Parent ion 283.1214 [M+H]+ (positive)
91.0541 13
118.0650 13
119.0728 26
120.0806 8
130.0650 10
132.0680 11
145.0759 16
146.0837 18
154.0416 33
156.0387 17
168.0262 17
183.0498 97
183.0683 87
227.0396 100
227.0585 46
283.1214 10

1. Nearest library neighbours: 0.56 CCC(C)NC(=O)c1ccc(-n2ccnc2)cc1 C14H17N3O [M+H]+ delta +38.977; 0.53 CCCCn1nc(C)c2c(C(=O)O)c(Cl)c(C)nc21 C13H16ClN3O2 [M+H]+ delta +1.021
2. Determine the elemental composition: C14H19ClN2O2
3. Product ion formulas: 227.0585 C10H12ClN2O2+; 183.0683 C9H12ClN2+; 154.0416 C8H9ClN+; 146.0837 C9H10N2+; 119.0728 C8H9N+
4. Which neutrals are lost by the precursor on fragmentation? C4H8 (butene) to 227.0585, C5H8O2 (a Boc group, as isobutene + CO2) to 183.0683
5. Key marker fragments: 91.0541 = benzyl/tropylium
6. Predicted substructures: aniline nitrogen, carbamate, benzene ring, aryl chloride
7. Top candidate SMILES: CC(C)(C)OC(=O)N1CCc2cc(N)c(Cl)cc2C1
8. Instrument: Orbitrap ID-X, MSn scans merged into one pseudo-MS2
9. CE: merged NCE 20/30/40/60
